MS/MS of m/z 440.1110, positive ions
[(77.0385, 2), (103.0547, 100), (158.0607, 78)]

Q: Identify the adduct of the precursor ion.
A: [M+H]+
Q: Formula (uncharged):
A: C22H21N3O3S2
Q: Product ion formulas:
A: 158.0607 C10H8NO+
Q: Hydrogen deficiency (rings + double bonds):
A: 14
Q: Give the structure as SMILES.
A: COCCn1c(SCc2ncc(-c3ccccc3)o2)nc2sc3c(c2c1=O)CCC3
Q: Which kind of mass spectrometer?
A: Bruker timsTOF Pro 2
Q: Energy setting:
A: 40 eV
Q: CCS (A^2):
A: 206.8
